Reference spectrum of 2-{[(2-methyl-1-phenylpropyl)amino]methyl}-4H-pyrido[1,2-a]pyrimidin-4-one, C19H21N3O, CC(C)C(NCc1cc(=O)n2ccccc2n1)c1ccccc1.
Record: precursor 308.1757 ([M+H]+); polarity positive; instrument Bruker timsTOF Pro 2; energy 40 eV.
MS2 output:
91.0547 (100%); 105.0708 (8%); 131.0608 (6%); 133.1017 (4%); 147.0558 (9%); 159.0559 (16%); 176.0827 (19%)
